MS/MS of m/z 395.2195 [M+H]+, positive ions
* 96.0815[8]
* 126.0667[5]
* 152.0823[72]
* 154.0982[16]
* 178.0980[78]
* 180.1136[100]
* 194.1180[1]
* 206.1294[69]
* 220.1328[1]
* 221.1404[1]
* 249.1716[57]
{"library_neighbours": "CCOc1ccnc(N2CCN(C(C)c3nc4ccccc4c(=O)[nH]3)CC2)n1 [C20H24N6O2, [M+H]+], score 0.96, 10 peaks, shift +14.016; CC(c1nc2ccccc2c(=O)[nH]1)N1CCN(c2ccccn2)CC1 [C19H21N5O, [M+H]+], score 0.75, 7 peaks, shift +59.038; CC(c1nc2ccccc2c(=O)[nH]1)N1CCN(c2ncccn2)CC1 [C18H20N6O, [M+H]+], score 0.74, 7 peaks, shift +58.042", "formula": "C21H26N6O2", "precursor_ion": "C21H27N6O2+", "smiles": "CCOc1cc(C)nc(N2CCN(C(C)c3nc4ccccc4c(=O)[nH]3)CC2)n1", "instrument": "Bruker timsTOF Pro 2", "collision_energy": "40 eV", "ccs": "200.1"}
